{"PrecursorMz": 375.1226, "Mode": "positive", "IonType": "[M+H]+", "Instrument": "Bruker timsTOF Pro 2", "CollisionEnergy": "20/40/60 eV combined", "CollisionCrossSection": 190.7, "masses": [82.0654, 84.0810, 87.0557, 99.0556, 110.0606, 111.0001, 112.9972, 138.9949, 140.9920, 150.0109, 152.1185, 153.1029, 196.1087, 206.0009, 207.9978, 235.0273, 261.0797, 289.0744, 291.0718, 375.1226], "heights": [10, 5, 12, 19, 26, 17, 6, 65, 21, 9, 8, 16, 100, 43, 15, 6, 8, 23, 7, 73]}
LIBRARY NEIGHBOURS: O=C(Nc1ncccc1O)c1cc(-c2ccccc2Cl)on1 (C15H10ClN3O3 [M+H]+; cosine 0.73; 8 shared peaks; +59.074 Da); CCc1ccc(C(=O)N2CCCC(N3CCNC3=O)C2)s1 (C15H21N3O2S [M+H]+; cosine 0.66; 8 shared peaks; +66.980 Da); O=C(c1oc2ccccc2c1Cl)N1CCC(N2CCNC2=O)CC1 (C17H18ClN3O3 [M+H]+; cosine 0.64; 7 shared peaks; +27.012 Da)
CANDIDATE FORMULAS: C21H20F2O2S (+0.3 ppm), C10H19N10O2PS (+0.7 ppm), C18H19ClN4O3 (+2.0 ppm), C13H16F6N4O2 (-6.5 ppm), C19H19F5S (+6.8 ppm); 132 CHNOPSFCl formulas within 10 ppm
FORMULA: C18H19ClN4O3
FRAGMENTS: 206.0009 C10H5ClNO2+, 196.1087 C9H14N3O2+, 110.0606 C6H8NO+
RDBE: 11
NAME: 1-{1-[5-(3-chlorophenyl)-1,2-oxazole-3-carbonyl]piperidin-3-yl}imidazolidin-2-one
SMILES: O=C(c1cc(-c2cccc(Cl)c2)on1)N1CCCC(N2CCNC2=O)C1
